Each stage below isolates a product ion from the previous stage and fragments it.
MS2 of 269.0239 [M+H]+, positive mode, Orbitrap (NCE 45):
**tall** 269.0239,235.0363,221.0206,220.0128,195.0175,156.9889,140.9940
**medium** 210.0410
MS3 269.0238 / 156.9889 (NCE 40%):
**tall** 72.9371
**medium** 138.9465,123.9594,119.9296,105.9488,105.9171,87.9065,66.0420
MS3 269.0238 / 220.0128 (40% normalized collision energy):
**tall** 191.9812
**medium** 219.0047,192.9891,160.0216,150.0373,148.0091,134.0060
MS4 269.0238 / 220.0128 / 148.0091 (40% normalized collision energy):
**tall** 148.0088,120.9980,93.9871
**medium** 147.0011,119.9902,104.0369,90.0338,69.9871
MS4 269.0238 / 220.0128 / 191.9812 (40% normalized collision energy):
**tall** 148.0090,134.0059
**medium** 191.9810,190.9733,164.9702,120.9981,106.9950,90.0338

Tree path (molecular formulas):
C11H13N2S3+, minus CH5S gives C10H8N2S2+, minus C2H4 gives C8H4N2S2+
1. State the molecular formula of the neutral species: C11H12N2S3
2. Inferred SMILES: CSc1nc2sc3c(c2c(=S)[nH]1)CCCC3
